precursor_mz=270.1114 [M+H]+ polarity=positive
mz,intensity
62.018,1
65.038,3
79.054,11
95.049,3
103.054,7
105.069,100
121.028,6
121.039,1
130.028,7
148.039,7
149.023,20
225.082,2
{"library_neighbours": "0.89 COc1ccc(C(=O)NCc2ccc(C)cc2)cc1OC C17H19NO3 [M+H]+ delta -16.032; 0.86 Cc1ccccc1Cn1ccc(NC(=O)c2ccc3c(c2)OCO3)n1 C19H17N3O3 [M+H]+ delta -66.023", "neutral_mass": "269.1052", "formula": "C16H15NO3", "fragments": "149.023 C8H5O3+; 105.069 C8H9+; 79.054 C6H7+", "smiles": "CC(NC(=O)c1ccccc1C(=O)O)c1ccccc1", "instrument": "Orbitrap ID-X", "collision_energy": "NCE 60"}
